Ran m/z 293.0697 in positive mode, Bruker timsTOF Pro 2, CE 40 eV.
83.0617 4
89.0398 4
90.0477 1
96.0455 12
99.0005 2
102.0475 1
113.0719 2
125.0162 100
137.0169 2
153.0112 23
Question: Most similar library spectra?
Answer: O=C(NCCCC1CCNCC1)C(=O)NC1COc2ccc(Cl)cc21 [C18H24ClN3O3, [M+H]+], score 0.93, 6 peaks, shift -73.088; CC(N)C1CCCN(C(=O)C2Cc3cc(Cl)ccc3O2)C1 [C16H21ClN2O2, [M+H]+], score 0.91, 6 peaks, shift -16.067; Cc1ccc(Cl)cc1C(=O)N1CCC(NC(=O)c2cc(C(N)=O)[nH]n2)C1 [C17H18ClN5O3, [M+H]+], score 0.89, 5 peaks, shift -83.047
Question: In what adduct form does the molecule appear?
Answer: [M+H]+
Question: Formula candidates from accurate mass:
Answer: C8H16F3N2O2PS (+0.7 ppm), C14H13ClN2O3 (+3.3 ppm), C9H14Cl2N6O (+6.2 ppm); 58 CHNOPSFCl formulas within 10 ppm
Question: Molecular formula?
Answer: C14H13ClN2O3
Question: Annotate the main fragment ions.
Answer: 153.0112 C8H6ClO+, 125.0162 C7H6Cl+, 89.0398 C7H5+, 83.0617 C4H7N2+
Question: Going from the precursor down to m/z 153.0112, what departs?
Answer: C6H8N2O2
Question: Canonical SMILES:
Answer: c1cc2c(cc1Cl)CC(c1nc(C3CCOC3)no1)O2
